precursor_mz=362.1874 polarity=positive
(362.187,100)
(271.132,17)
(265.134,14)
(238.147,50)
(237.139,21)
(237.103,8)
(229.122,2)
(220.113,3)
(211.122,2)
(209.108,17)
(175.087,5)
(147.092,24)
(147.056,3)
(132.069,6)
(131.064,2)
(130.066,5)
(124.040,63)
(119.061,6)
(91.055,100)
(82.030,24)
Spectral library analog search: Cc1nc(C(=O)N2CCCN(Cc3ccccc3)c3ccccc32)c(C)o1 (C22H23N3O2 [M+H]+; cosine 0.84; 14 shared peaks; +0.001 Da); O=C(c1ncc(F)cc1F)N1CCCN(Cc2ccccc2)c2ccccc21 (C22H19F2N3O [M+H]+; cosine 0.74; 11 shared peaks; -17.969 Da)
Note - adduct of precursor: [M+H]+
Formula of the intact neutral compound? C22H23N3O2
Report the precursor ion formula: C22H24N3O2+
Substructure-indicative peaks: 91.055 = benzyl/tropylium
In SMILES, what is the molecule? Cc1noc(C)c1C(=O)N1CCCN(Cc2ccccc2)c2ccccc21
Instrument: Bruker timsTOF Pro 2
CE: 20/40/60 eV combined
Collision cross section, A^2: 181.0
